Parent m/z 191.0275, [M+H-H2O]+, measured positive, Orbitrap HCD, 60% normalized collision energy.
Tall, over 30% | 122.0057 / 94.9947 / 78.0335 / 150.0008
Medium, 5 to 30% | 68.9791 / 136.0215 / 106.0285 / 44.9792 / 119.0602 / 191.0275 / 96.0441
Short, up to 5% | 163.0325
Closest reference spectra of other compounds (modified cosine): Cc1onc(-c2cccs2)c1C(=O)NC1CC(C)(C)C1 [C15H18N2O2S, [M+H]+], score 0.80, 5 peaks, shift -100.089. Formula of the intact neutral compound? C9H8N2O2S. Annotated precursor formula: C9H7N2OS+. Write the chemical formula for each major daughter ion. 96.0441 C5H6NO+; 78.0335 C5H4N+; 68.9791 C3HS+. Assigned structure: c1(C(=O)O)c[nH]cc1-c1csc(C)n1.
